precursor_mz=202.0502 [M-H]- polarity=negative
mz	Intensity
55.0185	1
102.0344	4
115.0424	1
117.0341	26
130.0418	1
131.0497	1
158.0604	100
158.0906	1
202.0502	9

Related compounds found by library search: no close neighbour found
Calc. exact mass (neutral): 203.0582
Anyone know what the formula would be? C11H9NO3
Fragment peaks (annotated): 158.0604 C10H8NO-
What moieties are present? carboxylic acid; benzene ring
SMILES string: Cc1noc(-c2ccccc2)c1C(=O)O
So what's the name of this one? 3-methyl-5-phenylisoxazole-4-carboxylic acid
Instrument: Orbitrap ID-X
CE: NCE 15%
